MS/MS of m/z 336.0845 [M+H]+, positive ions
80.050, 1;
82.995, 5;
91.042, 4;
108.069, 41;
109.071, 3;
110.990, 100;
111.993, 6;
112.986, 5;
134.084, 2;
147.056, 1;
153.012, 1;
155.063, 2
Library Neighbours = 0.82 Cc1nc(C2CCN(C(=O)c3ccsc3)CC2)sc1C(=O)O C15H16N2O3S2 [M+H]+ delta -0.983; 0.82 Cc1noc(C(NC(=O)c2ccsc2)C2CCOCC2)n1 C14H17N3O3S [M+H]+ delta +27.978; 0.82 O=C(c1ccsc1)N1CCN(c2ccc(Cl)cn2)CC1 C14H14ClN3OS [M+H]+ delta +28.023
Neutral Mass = 335.0762
Formula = C15H17N3O2S2
Fragments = 110.990 C5H3OS+, 108.069 C6H8N2+, 91.042 C6H5N+, 82.995 C4H3S+
Rdbe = 9
Groups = amide; thioether; pyridine; thiophene
Smiles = CSCc1ccnc(NC(=O)C(C)NC(=O)c2cccs2)c1
Instrument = Bruker timsTOF Pro 2
Collision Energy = 60 eV
Ccs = 180.9
